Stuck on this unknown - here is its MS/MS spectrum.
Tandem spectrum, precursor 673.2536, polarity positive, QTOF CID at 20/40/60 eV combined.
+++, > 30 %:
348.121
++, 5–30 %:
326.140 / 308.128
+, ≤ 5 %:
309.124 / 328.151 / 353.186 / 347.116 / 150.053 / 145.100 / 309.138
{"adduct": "[2M+Na]+", "formula": "C19H19NO4", "smiles": "O=C(O)c1ccc(NC(=O)C2CC2c2cccc(C)c2)cc1OC"}
